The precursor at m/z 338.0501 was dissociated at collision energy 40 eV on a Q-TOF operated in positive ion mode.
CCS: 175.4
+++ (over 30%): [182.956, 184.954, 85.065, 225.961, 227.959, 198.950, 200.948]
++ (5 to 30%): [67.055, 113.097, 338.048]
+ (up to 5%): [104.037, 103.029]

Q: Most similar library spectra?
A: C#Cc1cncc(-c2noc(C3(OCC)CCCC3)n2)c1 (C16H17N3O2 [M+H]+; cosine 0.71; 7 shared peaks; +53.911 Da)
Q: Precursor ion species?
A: [M+H]+
Q: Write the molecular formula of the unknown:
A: C14H16BrN3O2
Q: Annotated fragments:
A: 225.961 C7H5BrN3O+; 85.065 C5H9O+; 67.055 C5H7+
Q: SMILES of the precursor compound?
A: CCOC1(c2nc(-c3ccncc3Br)no2)CCCC1
